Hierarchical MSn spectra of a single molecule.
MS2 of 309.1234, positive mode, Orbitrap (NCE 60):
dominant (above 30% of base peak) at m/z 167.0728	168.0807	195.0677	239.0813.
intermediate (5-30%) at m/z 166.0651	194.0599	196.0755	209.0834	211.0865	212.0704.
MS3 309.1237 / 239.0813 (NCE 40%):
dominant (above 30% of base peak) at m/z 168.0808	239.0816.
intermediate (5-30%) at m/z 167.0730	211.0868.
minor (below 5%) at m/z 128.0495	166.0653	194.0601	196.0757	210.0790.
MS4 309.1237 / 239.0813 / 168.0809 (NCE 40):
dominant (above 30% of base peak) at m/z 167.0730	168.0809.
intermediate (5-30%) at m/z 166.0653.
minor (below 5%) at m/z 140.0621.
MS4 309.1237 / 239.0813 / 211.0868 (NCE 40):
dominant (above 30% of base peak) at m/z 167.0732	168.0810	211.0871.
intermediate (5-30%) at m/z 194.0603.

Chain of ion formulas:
C18H17N2O3+, minus C4H6O gives C14H11N2O2+, minus C2HNO2 gives C12H10N+
C18H17N2O3+, minus C4H6O gives C14H11N2O2+, minus CO gives C13H11N2O+
{"adduct": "[M+H]+", "formula": "C18H16N2O3", "smiles": "O=C(NC1CCOC1)c1cc(-c2ccco2)nc2ccccc12"}
